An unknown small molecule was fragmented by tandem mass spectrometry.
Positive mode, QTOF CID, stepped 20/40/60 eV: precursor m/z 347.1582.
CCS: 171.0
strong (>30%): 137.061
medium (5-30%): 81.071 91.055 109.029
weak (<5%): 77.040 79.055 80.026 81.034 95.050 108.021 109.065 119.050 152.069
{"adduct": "[M+H]+", "formula": "C16H21F3N2O3", "smiles": "C(CC)c1occc1C(=O)N1CC(NC(C)=O)CCC1C(F)(F)F"}
